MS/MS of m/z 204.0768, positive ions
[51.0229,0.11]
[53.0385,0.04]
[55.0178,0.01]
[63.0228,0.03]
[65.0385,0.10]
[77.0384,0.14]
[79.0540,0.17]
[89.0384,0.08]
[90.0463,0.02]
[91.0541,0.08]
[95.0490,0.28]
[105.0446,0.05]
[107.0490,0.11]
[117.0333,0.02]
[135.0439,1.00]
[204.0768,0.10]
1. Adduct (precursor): [M+H]+
2. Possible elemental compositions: C10H9N3O2 (+0.2 ppm), C7H13ClF3N (+3.3 ppm), C5H12F3N3S (-4.3 ppm), C5H10ClN7 (+4.4 ppm)
3. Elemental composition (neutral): C10H9N3O2
4. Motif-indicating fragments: 91.0541 = benzyl/tropylium, 77.0384 = phenyl
5. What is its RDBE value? 8
6. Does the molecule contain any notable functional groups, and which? carboxylic acid; benzene ring
7. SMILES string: O=C(O)c1cccc(Cn2cncn2)c1
8. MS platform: Orbitrap ID-X, MSn scans merged into one pseudo-MS2
9. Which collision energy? stepped or merged NCE 20/30/40/60
